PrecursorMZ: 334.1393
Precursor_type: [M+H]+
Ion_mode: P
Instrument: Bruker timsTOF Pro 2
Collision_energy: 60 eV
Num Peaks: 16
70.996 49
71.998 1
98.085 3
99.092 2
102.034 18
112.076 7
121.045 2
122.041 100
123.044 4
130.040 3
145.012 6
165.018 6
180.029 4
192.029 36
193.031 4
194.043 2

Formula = C17H20FN3OS
Groups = amide; tertiary amine; benzene ring; thiazole; aryl fluoride
Smiles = CC(=O)N1CCCN(Cc2csc(-c3ccccc3F)n2)CC1
Name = 1-(4-{[2-(2-fluorophenyl)-1,3-thiazol-4-yl]methyl}-1,4-diazepan-1-yl)ethan-1-one
